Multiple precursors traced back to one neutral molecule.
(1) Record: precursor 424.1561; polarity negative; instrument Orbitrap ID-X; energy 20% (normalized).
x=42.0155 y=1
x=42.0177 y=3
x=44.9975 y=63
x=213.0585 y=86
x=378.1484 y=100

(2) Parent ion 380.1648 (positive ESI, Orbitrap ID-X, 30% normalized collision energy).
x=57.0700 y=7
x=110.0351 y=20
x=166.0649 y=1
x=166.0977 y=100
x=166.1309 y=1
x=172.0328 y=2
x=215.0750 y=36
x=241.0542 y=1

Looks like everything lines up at 379.1579 from 424.1561 as [M+HCOO]-, 379.1575 from 380.1648 as [M+H]+ neutral.
FORMULA	C18H23ClFN5O
FRAGMENTS	from the [M+H]+ precursor, 215.0750 C10H13ClFN2+; 166.0977 C8H12N3O+; 110.0351 C4H4N3O+; 57.0700 C4H9+
SMILES	CC(C)Cn1cc(NC(=O)N2CCN(c3ccc(F)cc3Cl)CC2)cn1
